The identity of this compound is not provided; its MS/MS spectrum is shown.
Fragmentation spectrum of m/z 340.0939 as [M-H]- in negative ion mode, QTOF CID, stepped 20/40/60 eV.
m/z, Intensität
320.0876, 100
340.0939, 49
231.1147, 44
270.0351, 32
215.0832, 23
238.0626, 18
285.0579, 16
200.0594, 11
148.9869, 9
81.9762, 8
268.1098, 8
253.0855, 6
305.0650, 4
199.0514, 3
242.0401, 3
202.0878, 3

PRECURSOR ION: C15H16F2N3O2S-
NEUTRAL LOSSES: FH (hydrogen fluoride) to 320.0876
FORMULA: C15H17F2N3O2S
SMILES: C=CCc1cc(CNc2nnc(C(F)F)s2)cc(OC)c1OC
